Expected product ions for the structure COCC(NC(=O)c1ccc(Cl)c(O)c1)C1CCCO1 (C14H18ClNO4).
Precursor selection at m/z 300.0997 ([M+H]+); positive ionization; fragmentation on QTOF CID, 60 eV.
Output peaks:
mz <- c(72.985, 77.040, 91.019, 99.000, 126.995, 141.011, 154.006)
rel_int <- c(16, 7, 6, 100, 41, 7, 2)
assignment <- c(NA, "C6H5+", "C6H3O+", "C5H4Cl+", "C6H4ClO+", "C7H6ClO+", "C7H5ClNO+")
